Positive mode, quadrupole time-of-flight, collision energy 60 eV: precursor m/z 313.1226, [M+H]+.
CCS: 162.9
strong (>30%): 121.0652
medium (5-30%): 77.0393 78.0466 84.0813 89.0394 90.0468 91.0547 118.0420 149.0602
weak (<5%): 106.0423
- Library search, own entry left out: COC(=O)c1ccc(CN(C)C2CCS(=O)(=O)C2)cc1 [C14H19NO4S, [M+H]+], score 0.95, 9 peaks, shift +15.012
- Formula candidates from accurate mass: C14H20N2O4S (+3.0 ppm), C15H21O5P (+8.5 ppm), C7H12F4N10 (-9.4 ppm); 49 CHNOPSFCl formulas within 10 ppm
- Chemical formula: C14H20N2O4S
- Main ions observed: 121.0652 C8H9O+; 118.0420 C8H6O+; 91.0547 C7H7+; 90.0468 C7H6+; 77.0393 C6H5+
- Key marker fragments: 91.0547 = benzyl/tropylium, 84.0813 = tetrahydropyridinium (piperidine type), 77.0393 = phenyl
- Candidate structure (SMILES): COC(=O)c1ccc(CNS(=O)(=O)N2CCCCC2)cc1
